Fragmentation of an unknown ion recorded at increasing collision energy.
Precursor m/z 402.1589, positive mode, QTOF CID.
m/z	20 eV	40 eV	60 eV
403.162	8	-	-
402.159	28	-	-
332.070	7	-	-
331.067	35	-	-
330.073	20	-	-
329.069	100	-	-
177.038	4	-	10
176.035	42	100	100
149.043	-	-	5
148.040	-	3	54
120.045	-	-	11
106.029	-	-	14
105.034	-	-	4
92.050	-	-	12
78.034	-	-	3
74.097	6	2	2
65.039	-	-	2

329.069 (C17H14ClN2O3+) rules the low-energy spectrum, and 176.035 (C9H6NO3+) rules the high-energy one.
Q: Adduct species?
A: [M+H]+
Q: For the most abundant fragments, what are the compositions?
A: 329.069 C17H14ClN2O3+; 176.035 C9H6NO3+; 148.040 C8H6NO2+; 120.045 C7H6NO+; 106.029 C6H4NO+; 92.050 C6H6N+
Q: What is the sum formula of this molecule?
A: C21H24ClN3O3
Q: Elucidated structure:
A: CCN(CC)C(CNC(=O)c1ccc2c(c1)OCC(=O)N2)c1ccccc1Cl
